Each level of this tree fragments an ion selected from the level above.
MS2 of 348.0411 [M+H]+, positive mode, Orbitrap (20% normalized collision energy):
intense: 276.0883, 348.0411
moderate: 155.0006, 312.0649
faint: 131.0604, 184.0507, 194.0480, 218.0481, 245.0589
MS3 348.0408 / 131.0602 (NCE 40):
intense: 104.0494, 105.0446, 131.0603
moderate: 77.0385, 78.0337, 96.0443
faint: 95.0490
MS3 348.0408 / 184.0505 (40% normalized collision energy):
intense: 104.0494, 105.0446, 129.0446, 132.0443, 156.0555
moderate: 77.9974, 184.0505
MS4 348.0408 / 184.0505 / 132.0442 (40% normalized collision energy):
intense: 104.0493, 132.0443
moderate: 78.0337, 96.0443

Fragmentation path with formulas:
C15H12Cl2N5O+, minus C5H6Cl2N2 gives C10H6N3O+, minus C2N2 gives C8H6NO+
Determine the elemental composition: C15H11Cl2N5O
Top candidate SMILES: O=c1c(Cl)c(NCc2ccccn2)cnn1-c1cccc(Cl)n1
